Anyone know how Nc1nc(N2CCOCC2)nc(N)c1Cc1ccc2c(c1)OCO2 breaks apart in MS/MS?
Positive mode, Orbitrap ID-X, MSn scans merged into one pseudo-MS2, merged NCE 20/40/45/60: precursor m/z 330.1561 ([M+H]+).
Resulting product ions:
dominant [over 30%] at m/z 330.156 [C16H20N5O3+], 208.119 [C9H14N5O+], 164.093 [C7H10N5+].
intermediate [5 to 30%] at m/z 286.130 [C14H16N5O2+], 135.044 [C8H7O2+], 96.056, 79.029, 77.038 [C6H5+], 69.045, 51.023 [C4H3+].
minor [up to 5%] at m/z 137.082, 123.066 [C5H7N4+], 113.071, 105.033 [C7H5O+], 95.049 [C6H7O+], 79.054 [C6H7+].
